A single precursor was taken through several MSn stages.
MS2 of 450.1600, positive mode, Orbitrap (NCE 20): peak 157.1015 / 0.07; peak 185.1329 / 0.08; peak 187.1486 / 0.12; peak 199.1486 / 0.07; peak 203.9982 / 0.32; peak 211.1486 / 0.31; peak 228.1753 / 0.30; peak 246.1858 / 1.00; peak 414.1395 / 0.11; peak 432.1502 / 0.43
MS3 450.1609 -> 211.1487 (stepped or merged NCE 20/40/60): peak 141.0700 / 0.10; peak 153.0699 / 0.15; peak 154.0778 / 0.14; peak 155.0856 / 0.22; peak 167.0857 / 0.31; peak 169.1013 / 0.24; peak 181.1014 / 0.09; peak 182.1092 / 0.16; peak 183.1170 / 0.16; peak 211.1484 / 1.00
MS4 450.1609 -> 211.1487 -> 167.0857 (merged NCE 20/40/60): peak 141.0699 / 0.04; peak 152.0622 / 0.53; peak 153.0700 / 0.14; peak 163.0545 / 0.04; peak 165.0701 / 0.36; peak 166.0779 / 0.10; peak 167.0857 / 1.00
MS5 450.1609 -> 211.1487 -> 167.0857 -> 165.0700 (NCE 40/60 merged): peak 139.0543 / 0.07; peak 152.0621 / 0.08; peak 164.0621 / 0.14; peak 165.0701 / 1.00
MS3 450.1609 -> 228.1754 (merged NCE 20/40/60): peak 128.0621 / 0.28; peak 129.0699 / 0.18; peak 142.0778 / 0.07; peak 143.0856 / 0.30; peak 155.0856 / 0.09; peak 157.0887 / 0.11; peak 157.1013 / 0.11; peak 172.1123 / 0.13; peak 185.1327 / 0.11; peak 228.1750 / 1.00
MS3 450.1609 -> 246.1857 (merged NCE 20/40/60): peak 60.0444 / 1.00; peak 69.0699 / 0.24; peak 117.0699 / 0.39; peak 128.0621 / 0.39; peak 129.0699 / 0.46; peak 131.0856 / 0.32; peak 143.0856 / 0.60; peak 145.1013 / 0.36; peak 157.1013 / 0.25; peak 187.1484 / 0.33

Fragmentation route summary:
C24H30Cl2NO3+ -(C8H11Cl2NO3)-> C16H19+ -(C3H8)-> C13H11+ -(H2)-> C13H9+
C24H30Cl2NO3+ -(C8H8Cl2O3)-> C16H22N+
C24H30Cl2NO3+ -(C8H6Cl2O2)-> C16H24NO+
Adduct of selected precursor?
[M+H]+
MolecularFormula:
C24H29Cl2NO3
Identity:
Mevidalen
Q: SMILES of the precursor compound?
CC1c2cccc(CCC(C)(C)O)c2CC(CO)N1C(=O)Cc1c(Cl)cccc1Cl
